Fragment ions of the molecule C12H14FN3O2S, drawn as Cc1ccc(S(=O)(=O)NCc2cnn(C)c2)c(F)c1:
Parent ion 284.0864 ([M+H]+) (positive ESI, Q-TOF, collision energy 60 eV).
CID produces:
125.040 9
110.072 45
109.045 74
97.046 11
96.057 23
95.061 100
95.030 4
93.046 7
89.039 7
83.061 30
83.030 66
82.053 4
77.039 8
69.046 12
68.050 9
66.035 6
Collision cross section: 167.6
